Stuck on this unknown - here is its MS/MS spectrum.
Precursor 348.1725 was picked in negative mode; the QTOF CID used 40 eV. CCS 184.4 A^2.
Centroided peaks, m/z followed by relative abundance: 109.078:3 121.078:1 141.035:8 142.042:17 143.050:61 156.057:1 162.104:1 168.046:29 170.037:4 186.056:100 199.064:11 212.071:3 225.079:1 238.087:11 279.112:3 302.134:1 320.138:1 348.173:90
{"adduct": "[M-H]-", "formula": "C21H23N3O2", "smiles": "C1CCN(C(=O)c2ccc3ccccc3c2O)C1c1c(C)nn(C)c1C"}
